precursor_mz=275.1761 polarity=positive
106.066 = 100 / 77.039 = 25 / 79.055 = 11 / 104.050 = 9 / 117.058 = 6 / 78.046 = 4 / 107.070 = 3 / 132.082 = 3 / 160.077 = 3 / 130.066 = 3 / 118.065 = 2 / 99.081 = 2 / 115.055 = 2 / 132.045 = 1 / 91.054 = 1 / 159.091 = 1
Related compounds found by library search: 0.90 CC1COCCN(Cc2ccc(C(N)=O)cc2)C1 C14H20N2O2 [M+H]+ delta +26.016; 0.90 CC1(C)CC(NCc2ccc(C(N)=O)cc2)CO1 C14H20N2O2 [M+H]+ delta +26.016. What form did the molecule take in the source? [M+H]+. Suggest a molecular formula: C16H22N2O2. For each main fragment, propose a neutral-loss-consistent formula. 117.058 C8H7N+, 106.066 C7H8N+, 104.050 C7H6N+, 79.055 C6H7+, 77.039 C6H5+. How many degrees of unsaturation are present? 7. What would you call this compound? 3-{[1-(oxolan-2-yl)ethyl]amino}-1-phenylpyrrolidin-2-one. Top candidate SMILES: CC(NC1CCN(c2ccccc2)C1=O)C1CCCO1. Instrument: Bruker timsTOF Pro 2. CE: 60 eV. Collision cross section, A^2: 167.1.
